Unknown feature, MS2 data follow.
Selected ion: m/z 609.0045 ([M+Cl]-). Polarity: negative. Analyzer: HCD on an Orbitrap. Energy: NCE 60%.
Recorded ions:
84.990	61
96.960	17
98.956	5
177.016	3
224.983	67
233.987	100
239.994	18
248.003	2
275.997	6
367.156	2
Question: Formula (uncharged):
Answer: C24H19Cl2F3N2O5S
Question: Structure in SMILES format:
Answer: O=S(=O)(NC1COCC(n2c3ccc(Cl)cc3c3cc(Cl)ccc32)C1O)c1ccc(OC(F)(F)F)cc1
Question: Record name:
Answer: Anticancer agent 7
